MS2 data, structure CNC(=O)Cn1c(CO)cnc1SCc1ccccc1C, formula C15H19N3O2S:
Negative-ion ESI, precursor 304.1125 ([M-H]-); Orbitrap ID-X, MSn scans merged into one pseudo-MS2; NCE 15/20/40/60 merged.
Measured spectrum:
#Mass  Int.  assignment
57.9753  71
98.0066  16
136.0511  36  C6H6N3O-
137.0421  53  C8H9S-
138.9965  25  C5H3N2OS-
170.0385  34  C6H8N3OS-
182.0385  100  C7H8N3OS-
200.0486  47  C7H10N3O2S-
